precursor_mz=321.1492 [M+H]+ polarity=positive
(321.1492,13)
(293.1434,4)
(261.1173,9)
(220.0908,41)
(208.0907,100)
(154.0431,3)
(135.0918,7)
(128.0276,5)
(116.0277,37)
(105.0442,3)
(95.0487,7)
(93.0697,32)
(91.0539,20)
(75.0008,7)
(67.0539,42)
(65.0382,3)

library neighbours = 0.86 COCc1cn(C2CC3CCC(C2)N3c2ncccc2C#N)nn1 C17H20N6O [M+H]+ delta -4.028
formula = C14H20N6OS
fragments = 208.0907 C10H14N3S+, 116.0277 C3H6N3S+, 93.0697 C7H9+, 91.0539 C7H7+, 67.0539 C5H7+
smiles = COCc1cn(C2CC3CCC(C2)N3c2nc(C)ns2)nn1
instrument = Orbitrap ID-X
collision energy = merged NCE 20/30/60
